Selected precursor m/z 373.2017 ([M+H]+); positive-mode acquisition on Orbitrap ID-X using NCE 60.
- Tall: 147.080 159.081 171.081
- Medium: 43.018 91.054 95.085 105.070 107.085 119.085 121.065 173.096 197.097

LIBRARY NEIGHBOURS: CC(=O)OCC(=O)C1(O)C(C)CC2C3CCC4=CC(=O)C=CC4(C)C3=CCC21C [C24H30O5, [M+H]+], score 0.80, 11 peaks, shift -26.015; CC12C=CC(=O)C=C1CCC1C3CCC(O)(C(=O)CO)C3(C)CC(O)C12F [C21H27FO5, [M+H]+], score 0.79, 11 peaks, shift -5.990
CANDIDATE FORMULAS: C15H28N6O3S (+0.2 ppm), C22H28O5 (+2.0 ppm), C10H29ClN10OS (+2.5 ppm), C14H32N2O7S (+3.8 ppm), C17H29ClN4O3 (+4.3 ppm); 32 CHNOPSFCl formulas within 5 ppm
FORMULA: C22H28O5
RDBE: 9
SMILES: CC1CC2C3CCC4=CC(=O)C=CC4(C)C3C(=O)CC2(C)C1(O)C(=O)CO
NAME: meprednisone
